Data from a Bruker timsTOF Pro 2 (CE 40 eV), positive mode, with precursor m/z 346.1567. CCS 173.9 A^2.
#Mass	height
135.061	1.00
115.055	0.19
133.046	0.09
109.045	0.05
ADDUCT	[M+H]+
FORMULA	C18H20FN3O3
SMILES	Cc1nnc(C2CN(C(=O)C3(c4ccccc4F)CC3)CC(C)O2)o1
